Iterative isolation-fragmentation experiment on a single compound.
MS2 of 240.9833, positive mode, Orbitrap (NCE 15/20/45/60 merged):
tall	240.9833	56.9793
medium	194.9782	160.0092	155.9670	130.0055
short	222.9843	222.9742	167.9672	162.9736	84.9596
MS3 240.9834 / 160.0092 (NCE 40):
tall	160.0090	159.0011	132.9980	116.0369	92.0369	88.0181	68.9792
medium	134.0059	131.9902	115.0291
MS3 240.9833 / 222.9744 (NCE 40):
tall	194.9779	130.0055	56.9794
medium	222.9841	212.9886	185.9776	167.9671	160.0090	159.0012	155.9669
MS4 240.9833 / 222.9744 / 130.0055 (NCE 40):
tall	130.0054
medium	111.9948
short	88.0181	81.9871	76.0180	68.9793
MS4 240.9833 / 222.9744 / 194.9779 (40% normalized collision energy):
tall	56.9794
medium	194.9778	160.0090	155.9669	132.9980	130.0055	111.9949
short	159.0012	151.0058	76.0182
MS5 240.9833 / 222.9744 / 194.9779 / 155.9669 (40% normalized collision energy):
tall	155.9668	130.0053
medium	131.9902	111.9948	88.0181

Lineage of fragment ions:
C9H6ClN2O2S+, minus CH2ClO2 gives C8H4N2S+
C9H6ClN2O2S+, minus H2O gives C9H4ClN2OS+, minus CO gives C8H4ClN2S+, minus C2HN gives C6H3ClNS+
Which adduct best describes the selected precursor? [M+H]+
Assigned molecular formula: C9H5ClN2O2S
Best-matching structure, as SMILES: O=C(O)c1csc(-c2ncccc2Cl)n1
